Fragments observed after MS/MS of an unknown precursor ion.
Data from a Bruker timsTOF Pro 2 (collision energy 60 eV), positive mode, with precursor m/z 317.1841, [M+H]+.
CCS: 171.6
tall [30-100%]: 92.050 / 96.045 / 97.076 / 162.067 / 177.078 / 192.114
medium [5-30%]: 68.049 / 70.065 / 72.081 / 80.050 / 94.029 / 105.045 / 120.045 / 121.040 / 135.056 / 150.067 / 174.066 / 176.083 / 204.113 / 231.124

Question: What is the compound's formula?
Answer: C14H20N8O
Question: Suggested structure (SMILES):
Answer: Cn1nnnc1N1CCC(c2cc(O)nc(N3CCCC3)n2)C1
Question: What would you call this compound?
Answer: 6-[1-(1-methyl-1H-1,2,3,4-tetrazol-5-yl)pyrrolidin-3-yl]-2-(pyrrolidin-1-yl)pyrimidin-4-ol
